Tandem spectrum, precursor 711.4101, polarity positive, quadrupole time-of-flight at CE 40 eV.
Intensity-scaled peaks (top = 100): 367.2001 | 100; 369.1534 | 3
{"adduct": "[2M+Na]+", "formula": "C20H28N2O3", "fragments": "367.2001 C20H28N2NaO3+"}
